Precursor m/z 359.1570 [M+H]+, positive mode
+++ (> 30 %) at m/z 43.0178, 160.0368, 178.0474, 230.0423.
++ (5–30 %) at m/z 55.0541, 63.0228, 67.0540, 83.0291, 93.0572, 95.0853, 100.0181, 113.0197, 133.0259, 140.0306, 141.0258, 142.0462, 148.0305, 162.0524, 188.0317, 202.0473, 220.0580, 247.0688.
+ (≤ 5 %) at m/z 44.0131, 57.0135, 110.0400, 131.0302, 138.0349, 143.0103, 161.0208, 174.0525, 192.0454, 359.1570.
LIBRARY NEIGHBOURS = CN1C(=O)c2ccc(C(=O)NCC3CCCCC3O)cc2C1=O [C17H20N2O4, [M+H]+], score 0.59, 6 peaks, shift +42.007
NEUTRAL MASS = 358.1504
FORMULA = C17H21F3N2O3
PRECURSOR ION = C17H22F3N2O3+
FRAGMENTS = 230.0423 C10H7F3NO2+, 160.0368 C7H5F3N+, 140.0306 C7H4F2N+, 95.0853 C7H11+, 43.0178 C2H3O+
SMILES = CC(=O)Nc1cc(C(=O)NC2CCC(CO)CC2)cc(C(F)(F)F)c1
INSTRUMENT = Orbitrap ID-X, MSn scans merged into one pseudo-MS2
COLLISION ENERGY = stepped or merged NCE 20/30/40/60
